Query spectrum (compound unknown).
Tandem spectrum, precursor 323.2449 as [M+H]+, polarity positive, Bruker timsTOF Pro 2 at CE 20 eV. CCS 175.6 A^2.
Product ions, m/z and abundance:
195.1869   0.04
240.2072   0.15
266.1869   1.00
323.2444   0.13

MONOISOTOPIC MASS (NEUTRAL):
322.2369
Label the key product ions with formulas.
266.1869 C14H24N3O2+, 240.2072 C13H26N3O+, 195.1869 C12H23N2+
What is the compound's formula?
C17H30N4O2
Note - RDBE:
5
Key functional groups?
amide; imide; tertiary amine; urea; pyrrolidine
Enter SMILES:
C1CC2CN(C(C)C(=O)NC(=O)NC3CC3)CCC1N2C(C)C
